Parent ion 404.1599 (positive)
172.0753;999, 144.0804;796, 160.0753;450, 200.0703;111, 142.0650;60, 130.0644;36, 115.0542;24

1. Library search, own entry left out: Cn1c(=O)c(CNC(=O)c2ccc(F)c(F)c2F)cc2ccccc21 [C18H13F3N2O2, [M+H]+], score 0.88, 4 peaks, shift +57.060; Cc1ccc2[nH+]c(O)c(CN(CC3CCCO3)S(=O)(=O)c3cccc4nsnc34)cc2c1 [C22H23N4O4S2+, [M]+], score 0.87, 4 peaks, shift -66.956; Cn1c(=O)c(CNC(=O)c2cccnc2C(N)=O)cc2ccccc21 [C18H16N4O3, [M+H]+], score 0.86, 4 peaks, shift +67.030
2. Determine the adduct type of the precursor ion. [M+H]+
3. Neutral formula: C23H21N3O4
4. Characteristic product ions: 130.0644 = indolylmethyl (quinolinium)
5. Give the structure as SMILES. Cc1cc(=O)n(CC(=O)NC(Cc2c[nH]c3ccccc23)C(=O)O)c2ccccc12
6. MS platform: Orbitrap ID-X
7. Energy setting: NCE 60%
